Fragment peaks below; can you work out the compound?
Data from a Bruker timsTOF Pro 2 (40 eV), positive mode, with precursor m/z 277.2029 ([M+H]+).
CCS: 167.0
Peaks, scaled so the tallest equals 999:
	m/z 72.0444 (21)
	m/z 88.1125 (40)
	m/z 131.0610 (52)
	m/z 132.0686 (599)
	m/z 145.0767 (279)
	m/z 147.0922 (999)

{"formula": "C15H24N4O", "smiles": "c1cnc(C(NC(=O)N(CC)C(C)C)C2CC2)nc1C"}
